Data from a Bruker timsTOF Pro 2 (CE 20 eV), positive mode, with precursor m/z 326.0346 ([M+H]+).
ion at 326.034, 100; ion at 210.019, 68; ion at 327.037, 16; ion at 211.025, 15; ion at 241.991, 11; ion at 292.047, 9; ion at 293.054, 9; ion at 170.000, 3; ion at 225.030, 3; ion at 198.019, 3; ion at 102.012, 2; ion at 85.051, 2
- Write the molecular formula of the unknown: C12H9F2N5S2
- Which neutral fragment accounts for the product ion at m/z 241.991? C2H4N4
- 2D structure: Nc1nnc(SCc2nc(-c3c(F)cccc3F)cs2)[nH]1
- Exam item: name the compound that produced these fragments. 5-({[4-(2,6-difluorophenyl)-1,3-thiazol-2-yl]methyl}sulfanyl)-4H-1,2,4-triazol-3-amine
